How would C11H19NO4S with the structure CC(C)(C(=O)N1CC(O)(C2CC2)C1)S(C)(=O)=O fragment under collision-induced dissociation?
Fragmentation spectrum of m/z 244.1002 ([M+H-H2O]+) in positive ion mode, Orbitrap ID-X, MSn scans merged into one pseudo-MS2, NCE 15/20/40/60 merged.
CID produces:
> [59.0489, 100.0] <C3H7O+>
> [61.0105, 43.9] <C2H5S+>
> [70.0412, 48.2] <C4H6O+>
> [96.0806, 53.2] <C6H10N+>
> [157.0109, 50.1]
> [165.1149, 90.5] <C10H15NO+>
> [166.9954, 47.6]
